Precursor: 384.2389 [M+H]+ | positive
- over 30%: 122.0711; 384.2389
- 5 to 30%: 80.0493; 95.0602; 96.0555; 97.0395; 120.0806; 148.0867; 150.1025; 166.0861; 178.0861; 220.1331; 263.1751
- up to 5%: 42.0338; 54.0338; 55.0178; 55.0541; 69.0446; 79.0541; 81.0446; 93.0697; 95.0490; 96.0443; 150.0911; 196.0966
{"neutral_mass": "383.2321", "formula": "C21H29N5O2", "precursor_ion": "C21H30N5O2+", "fragments": "220.1331 C13H18NO2+; 166.0861 C9H12NO2+; 122.0711 C6H8N3+", "class": "Organoheterocyclic compounds > Diazinanes > Piperazines", "smiles": "C1(=O)C2C3CCC(C3)C2C(=O)N1CCCCN1CCN(c2ncccn2)CC1", "name": "Tandospirone", "instrument": "Orbitrap ID-X, MSn scans merged into one pseudo-MS2", "collision_energy": "merged NCE 20/40/45/60"}
